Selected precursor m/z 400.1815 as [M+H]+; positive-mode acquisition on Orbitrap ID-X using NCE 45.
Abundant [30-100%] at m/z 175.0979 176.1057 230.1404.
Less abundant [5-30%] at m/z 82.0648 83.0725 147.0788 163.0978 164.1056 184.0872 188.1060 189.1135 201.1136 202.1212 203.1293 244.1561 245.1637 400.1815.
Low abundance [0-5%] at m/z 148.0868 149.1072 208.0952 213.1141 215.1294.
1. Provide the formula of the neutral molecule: C20H25N5O2S
2. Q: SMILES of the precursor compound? Cc1cc(N2CCC(N(C)S(=O)(=O)Cc3ccccc3)C2)n2nc(C)cc2n1
